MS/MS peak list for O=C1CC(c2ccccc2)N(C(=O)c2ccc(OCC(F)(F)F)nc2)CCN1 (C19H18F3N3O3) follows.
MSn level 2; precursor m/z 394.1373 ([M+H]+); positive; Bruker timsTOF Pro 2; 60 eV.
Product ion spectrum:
TALL [above 30% of base peak]: 103.055; 131.050; 204.027
MEDIUM [5-30%]: 77.040; 93.022; 136.038; 176.033
SHORT [below 5%]: 122.024
CCS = 190.6
